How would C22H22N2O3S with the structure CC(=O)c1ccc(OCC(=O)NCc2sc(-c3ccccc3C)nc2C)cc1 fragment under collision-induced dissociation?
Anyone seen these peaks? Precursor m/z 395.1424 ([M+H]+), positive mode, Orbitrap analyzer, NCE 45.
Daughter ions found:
{"peaks": {"395.1414": [30, "C22H23N2O3S+"], "260.0973": [20, "C14H16N2OS+"], "245.0742": [3, "C13H13N2OS+"], "230.0632": [7, "C13H12NOS+"], "217.0791": [100, "C12H13N2S+"], "203.0760": [51, "C12H13NS+"], "202.0681": [38, "C12H12NS+"], "190.0682": [4, "C11H12NS+"], "161.0418": 6, "152.0525": 16, "150.0367": 5, "143.0396": 4, "135.0260": 3, "110.0597": 4, "109.0519": 14}}
